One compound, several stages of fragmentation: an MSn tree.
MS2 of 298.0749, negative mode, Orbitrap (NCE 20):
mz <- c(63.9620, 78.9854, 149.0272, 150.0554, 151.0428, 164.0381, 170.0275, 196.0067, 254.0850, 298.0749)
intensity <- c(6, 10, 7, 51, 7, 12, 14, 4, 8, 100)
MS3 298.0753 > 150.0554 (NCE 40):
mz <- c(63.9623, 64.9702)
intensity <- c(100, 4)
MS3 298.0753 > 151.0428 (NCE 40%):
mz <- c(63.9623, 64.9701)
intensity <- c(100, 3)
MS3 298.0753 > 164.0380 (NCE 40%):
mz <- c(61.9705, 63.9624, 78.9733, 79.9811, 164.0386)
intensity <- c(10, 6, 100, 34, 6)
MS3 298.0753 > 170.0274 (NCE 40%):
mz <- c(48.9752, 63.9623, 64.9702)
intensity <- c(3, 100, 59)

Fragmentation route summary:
C13H16NO5S- -(C5H8O3S)-> C8H8NO2-
C13H16NO5S- -(C8H5NO2)-> C5H11O3S-
C13H16NO5S- -(C8H6O2)-> C5H10NO3S-
C13H16NO5S- -(C6H8O3)-> C7H8NO2S-
Determine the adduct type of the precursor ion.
[M-H]-
What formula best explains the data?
C13H17NO5S
Can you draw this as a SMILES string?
O=C(O)c1cccc(CNS(=O)(=O)CC2CCCO2)c1
